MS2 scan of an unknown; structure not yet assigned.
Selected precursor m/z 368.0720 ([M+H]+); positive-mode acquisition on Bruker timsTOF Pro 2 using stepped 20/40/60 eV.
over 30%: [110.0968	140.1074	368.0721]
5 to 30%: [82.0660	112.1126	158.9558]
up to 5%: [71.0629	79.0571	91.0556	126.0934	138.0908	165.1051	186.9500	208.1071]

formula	C14H18BrN5O2
smiles	Brc1cnn(Cc2nc(C3CN4CCCCC4CO3)no2)c1
